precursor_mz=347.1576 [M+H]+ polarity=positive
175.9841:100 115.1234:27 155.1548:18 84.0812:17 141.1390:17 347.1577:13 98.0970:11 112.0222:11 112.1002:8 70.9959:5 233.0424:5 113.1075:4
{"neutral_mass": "346.1497", "candidate_formulas": "C21H24ClFO (+1.0 ppm), C14H26N4O2S2 (+1.7 ppm), C17H25F2O3P (-1.8 ppm), C24H20F2 (-8.6 ppm), C11H28Cl2N6S (+8.7 ppm); 66 CHNOPSFCl formulas within 10 ppm", "formula": "C14H26N4O2S2", "fragments": "175.9841 C5H6NO2S2+; 155.1548 C9H19N2+; 115.1234 C6H15N2+", "rdbe": "4", "smiles": "CCN1CCN(C(C)CNS(=O)(=O)c2sc(C)nc2C)CC1", "instrument": "Bruker timsTOF Pro 2", "collision_energy": "40 eV", "ccs": "175.9"}
